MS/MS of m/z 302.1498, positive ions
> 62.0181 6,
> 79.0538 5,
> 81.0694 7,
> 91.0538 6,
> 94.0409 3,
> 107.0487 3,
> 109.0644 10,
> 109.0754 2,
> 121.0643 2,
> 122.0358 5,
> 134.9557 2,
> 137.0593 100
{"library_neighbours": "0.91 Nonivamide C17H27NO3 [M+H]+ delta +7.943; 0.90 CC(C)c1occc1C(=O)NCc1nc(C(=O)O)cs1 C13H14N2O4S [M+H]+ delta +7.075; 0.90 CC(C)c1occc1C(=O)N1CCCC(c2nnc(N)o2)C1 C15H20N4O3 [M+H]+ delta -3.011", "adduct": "[M+H]+", "formula": "C16H19N3O3", "fragments": "137.0593 C8H9O2+, 109.0644 C7H9O+, 107.0487 C7H7O+, 91.0538 C7H7+, 81.0694 C6H9+, 79.0538 C6H7+", "smiles": "COc1cccc(CNCc2cccnc2)c1OCC(N)=O", "instrument": "Orbitrap ID-X", "collision_energy": "NCE 60"}
